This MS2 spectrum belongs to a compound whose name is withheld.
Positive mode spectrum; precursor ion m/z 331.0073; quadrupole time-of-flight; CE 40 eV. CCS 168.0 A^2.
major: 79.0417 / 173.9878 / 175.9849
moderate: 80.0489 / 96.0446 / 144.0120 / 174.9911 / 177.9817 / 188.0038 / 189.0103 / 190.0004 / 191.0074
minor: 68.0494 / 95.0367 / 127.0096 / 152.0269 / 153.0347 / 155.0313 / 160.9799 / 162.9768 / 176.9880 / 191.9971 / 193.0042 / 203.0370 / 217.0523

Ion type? [M+H]+
Molecular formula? C13H12Cl2N2O2S
Detected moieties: aniline nitrogen; sulfonamide; benzene ring; pyridine; aryl chloride
Structure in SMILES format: c1(N(CC)S(=O)(=O)c2cccnc2)cccc(Cl)c1Cl
